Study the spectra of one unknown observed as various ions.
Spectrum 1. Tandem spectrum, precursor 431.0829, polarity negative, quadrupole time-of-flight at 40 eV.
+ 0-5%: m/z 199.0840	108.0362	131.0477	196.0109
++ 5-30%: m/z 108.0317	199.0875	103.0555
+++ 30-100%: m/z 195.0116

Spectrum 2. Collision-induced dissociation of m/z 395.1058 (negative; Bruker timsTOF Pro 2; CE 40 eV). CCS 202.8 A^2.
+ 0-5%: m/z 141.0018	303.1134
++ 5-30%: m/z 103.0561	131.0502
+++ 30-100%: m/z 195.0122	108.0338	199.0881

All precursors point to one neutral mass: 396.1135 from 431.0829 as [M+Cl]-, 396.1131 from 395.1058 as [M-H]-.
{"formula": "C21H20N2O4S", "fragments": "from the [M-H]- precursor, 199.0881 C12H11N2O-; 195.0122 C9H7O3S-; 108.0338 C5H4N2O-", "smiles": "c1cc(C)ccc1Oc1ccc(NC(=O)c2ccccc2S(=O)(=O)CC)cn1", "name": "2-(ethanesulfonyl)-N-[6-(4-methylphenoxy)pyridin-3-yl]benzamide"}
